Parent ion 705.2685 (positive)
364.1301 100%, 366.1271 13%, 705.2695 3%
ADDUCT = [2M+Na]+
FORMULA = C17H24ClNO4
PRECURSOR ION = C34H48Cl2N2NaO8+
RDBE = 6
INSTRUMENT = Bruker timsTOF Pro 2
COLLISION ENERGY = 20/40/60 eV combined
CCS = 264.9
